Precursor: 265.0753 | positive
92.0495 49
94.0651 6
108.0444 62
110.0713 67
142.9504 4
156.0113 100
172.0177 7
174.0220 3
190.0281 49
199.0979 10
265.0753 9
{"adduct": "[M+H]+", "neutral_mass": "264.0681", "formula": "C11H12N4O2S", "class": "Benzenoids > Benzene and substituted derivatives > Benzenesulfonamides", "groups": "aniline nitrogen; sulfonamide; benzene ring; pyrimidine", "smiles": "Cc1ccnc(NS(=O)(=O)c2ccc(N)cc2)n1", "name": "sulfamerazine", "instrument": "Orbitrap ID-X", "collision_energy": "NCE 30%"}
